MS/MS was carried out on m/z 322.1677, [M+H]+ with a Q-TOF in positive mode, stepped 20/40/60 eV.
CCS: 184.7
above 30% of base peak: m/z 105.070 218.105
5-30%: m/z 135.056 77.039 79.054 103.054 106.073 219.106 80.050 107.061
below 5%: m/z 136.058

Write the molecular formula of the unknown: C18H19N5O. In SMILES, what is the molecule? CC(c1ccccc1)n1cc(NC(=O)c2c[nH]nc2C2CC2)cn1.
